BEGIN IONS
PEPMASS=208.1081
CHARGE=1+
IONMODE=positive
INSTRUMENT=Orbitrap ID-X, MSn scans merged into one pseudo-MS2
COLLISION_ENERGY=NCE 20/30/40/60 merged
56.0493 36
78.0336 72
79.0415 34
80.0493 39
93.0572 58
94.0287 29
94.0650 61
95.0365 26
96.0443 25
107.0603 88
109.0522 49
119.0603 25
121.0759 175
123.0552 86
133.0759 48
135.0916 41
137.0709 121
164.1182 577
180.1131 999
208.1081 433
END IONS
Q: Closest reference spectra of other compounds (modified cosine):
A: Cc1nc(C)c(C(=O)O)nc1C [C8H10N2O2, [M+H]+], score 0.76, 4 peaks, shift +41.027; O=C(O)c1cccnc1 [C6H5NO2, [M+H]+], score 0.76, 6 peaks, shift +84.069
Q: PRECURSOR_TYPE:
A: [M+H]+
Q: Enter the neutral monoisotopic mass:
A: 207.1008
Q: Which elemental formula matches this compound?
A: C10H13N3O2
Q: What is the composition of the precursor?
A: C10H14N3O2+
Q: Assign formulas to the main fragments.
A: 180.1131 C9H14N3O+, 164.1182 C9H14N3+, 121.0759 C7H9N2+
Q: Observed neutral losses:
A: CO (carbon monoxide) to 180.1131; CO2 (carbon dioxide) to 164.1182
Q: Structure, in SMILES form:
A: O=C(O)c1cc(N2CCNCC2)ccn1
